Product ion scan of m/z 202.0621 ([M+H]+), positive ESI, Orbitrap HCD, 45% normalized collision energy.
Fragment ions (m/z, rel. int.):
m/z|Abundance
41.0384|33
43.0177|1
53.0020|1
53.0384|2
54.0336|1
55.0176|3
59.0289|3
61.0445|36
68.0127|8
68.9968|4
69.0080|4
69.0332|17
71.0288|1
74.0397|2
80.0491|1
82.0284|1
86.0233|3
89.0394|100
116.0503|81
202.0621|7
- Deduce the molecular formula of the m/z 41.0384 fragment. C3H5+
- Precursor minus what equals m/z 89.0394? C3H3N3O2
- Based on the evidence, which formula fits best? C7H8FN3O3
- Index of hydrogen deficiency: 5
- Which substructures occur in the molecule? carboxylic acid
- Structure, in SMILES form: O=C(O)c1cn(C2COCC2F)nn1
